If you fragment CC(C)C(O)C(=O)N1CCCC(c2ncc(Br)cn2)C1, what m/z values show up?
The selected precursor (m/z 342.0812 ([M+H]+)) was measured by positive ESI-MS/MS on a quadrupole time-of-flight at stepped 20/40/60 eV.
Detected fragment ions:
[342.081]=95 <C14H21BrN3O2+>,
[324.069]=10 <C14H19BrN3O+>,
[296.077]=8 <C13H19BrN3+>,
[268.008]=34 <C10H11BrN3O+>,
[250.982]=5 <C10H8BrN2O+>,
[242.029]=80 <C9H13BrN3+>,
[225.003]=19 <C9H10BrN2+>,
[222.987]=6 <C9H8BrN2+>,
[213.003]=100 <C8H10BrN2+>,
[209.979]=11 <C8H7BrN2+>,
[208.971]=8 <C8H6BrN2+>,
[197.979]=5 <C7H7BrN2+>,
[196.971]=7 <C7H6BrN2+>,
[195.964]=6 <C7H5BrN2+>,
[184.971]=18 <C6H6BrN2+>,
[171.964]=6 <C5H5BrN2+>
Ion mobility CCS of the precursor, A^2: 168.3
